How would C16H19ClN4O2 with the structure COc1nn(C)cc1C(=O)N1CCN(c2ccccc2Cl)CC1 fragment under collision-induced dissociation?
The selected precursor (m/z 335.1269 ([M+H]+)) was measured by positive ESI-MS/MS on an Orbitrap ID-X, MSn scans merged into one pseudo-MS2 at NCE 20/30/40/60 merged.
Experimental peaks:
42.0338=5, 44.0495=11, 53.0021=7, 55.0178=9, 56.0368=3, 68.0256=4, 71.0602=17, 82.0286=21, 124.0266=11, 139.0501=100, 335.1287=7
